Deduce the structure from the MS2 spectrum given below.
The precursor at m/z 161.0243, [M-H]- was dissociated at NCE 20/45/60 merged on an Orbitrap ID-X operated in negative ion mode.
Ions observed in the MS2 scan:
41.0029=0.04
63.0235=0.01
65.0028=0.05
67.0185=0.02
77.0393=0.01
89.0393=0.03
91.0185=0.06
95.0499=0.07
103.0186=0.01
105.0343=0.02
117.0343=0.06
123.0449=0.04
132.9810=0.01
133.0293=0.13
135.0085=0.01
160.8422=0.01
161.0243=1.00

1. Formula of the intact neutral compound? C9H6O3
2. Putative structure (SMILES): O=c1ccoc2cc(O)ccc12
3. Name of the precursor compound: 7-Hydroxy-4-benzopyrone
